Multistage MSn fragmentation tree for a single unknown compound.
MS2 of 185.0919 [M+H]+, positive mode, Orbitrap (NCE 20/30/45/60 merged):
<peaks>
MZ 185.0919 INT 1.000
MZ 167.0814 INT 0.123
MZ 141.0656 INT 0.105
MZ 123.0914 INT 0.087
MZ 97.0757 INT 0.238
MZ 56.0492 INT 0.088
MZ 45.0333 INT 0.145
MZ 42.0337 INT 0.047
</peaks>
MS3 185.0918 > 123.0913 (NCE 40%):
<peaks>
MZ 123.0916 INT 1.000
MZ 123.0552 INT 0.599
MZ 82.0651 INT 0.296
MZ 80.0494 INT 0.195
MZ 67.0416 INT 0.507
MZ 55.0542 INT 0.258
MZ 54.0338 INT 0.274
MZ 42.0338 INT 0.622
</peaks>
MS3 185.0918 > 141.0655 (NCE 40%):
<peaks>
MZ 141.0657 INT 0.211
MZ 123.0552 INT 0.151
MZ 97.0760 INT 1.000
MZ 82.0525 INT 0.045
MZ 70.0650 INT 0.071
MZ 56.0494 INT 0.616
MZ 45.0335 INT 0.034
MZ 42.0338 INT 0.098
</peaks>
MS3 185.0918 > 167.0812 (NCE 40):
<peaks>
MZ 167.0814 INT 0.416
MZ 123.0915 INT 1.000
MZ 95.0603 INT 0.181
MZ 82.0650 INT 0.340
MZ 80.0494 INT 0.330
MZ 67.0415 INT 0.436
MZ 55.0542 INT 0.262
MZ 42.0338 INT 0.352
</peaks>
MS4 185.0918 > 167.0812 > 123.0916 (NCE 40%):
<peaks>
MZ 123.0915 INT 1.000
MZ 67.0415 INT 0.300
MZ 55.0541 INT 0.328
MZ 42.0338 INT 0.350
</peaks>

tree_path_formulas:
C8H13N2O3+ -(CH2O3)-> C7H11N2+
C8H13N2O3+ -(C2H4O)-> C6H9N2O2+
C8H13N2O3+ -(H2O)-> C8H11N2O2+ -(CO2)-> C7H11N2+
1. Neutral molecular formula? C8H12N2O3
2. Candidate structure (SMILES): Cc1nn(CCO)c(C)c1C(=O)O
